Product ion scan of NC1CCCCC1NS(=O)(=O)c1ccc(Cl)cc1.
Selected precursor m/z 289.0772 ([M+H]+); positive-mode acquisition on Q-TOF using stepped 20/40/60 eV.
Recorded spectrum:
abundant [30-100%]: 81.071 [C6H9+] / 98.097 [C6H12N+] / 111.000 [C6H4Cl+] / 174.962 [C6H4ClO2S+] / 272.051 [C12H15ClNO2S+] / 289.078 [C12H18ClN2O2S+]
less abundant [5-30%]: 74.016 [C6H2+] / 75.024 [C6H3+] / 79.055 [C6H7+] / 139.006 / 191.989 [C6H7ClNO2S+] / 203.989 [C7H7ClNO2S+]
low abundance [0-5%]: 77.040 [C6H5+] / 96.081 [C6H10N+]
